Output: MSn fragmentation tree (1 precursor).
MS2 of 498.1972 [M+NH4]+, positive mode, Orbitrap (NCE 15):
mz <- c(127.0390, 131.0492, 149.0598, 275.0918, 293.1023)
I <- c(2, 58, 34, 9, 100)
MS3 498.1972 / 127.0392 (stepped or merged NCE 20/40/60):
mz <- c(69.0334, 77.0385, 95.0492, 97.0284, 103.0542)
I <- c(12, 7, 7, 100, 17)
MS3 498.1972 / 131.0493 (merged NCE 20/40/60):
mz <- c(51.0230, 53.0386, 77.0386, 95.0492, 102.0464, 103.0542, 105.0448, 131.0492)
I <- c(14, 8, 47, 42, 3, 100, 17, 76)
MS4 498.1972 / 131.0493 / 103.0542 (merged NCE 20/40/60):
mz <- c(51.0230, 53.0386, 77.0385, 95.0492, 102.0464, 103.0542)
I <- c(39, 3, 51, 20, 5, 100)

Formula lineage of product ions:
C23H32NO11+, minus C17H25NO8 gives C6H7O3+
C23H32NO11+, minus C14H25NO10 gives C9H7O+, minus CO gives C8H7+
Chemical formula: C23H28O11. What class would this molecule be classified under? Fatty Acyls / Fatty acyl glycosides. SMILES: C(OC(=O)C=Cc1ccccc1)C1OC(OC2CC(C(=O)OC)=CC(O)C2O)C(O)C(O)C1O.
